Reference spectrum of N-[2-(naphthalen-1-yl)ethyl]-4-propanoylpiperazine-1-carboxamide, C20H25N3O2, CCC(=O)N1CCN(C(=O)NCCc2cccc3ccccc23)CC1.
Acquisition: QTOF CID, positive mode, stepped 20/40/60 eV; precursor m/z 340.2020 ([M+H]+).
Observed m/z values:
70.0652  3 [C4H8N+]
71.0606  2 [C3H7N2+]
87.0918  100 [C4H11N2+]
100.0758  5 [C5H10NO+]
113.0710  20 [C5H9N2O+]
126.0918  3 [C7H12NO+]
143.1184  96 [C7H15N2O+]
153.0702  3 [C12H9+]
154.0764  2 [C12H10+]
155.0856  12 [C12H11+]
169.0981  2 [C8H13N2O2+]
340.2036  5 [C20H26N3O2+]
